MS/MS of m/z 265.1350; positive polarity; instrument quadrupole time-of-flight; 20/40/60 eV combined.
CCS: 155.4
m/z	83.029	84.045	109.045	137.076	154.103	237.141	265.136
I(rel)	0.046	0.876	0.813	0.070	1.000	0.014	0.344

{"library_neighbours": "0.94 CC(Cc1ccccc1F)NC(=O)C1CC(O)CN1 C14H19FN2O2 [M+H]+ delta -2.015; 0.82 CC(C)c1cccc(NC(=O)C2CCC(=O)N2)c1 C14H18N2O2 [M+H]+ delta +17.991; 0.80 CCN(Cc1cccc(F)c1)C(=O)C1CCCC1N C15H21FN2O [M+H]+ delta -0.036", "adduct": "[M+H]+", "neutral_mass": "264.1274", "candidate_formulas": "C14H17FN2O2 (+1.2 ppm), C7H17FN8S (-1.4 ppm), C9H17F5N2O (+6.1 ppm), C9H20N4O3S (+8.0 ppm); 13 CHNOPSFCl formulas within 10 ppm", "formula": "C14H17FN2O2", "fragments": "154.103 C9H13FN+, 109.045 C7H6F+, 84.045 C4H6NO+", "diagnostic_ions": "109.045 = fluorobenzyl", "smiles": "O=C1CCC(C(=O)NCCCc2cccc(F)c2)N1", "name": "N-[3-(3-fluorophenyl)propyl]-5-oxopyrrolidine-2-carboxamide"}
